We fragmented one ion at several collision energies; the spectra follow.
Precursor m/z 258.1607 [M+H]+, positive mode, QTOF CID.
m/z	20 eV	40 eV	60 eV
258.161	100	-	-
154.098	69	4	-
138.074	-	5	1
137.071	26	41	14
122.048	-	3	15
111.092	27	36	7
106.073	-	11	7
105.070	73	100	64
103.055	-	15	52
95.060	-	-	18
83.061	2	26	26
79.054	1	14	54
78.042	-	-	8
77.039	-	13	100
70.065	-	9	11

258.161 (C15H20N3O+) is most intense at low collision energy but is overtaken by 77.039 (C6H5+) at high collision energy.
{"fragments": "154.098 C7H12N3O+, 137.071 C7H9N2O+, 122.048 C6H6N2O+, 111.092 C6H11N2+, 105.070 C8H9+, 103.055 C8H7+, 95.060 C5H7N2+, 83.061 C4H7N2+", "formula": "C15H19N3O", "smiles": "CCc1c(C(=O)NC(C)c2ccccc2)cnn1C"}
